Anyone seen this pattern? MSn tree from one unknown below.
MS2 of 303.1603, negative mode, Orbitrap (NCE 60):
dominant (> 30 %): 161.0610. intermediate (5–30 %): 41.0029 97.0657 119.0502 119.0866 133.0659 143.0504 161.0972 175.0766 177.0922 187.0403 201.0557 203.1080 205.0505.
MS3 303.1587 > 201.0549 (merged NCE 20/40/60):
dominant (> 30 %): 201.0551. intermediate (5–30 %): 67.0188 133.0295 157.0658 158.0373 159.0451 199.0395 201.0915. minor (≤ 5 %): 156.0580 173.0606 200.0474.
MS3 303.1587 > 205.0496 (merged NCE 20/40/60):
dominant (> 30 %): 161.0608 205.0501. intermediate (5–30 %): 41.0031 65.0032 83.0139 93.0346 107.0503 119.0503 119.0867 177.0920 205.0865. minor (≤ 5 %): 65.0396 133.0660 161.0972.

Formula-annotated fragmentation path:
C18H23O4- -(C6H14O)-> C12H9O3-
C18H23O4- -(C7H14)-> C11H9O4-
1. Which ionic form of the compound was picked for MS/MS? [M-H]-
2. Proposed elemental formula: C18H24O4
3. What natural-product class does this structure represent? Shikimates and Phenylpropanoids; Coumarins
4. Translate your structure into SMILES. CC=CCCC1Cc2cc(O)c(CCCC)c(O)c2C(=O)O1
5. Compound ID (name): (R)-7-butyl-6,8-dihydroxy-3-[(3E)-pent-3-en-1-yl]-3,4-dihydroisochromen-1-one
6. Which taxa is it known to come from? Crassocephalum crepidioides
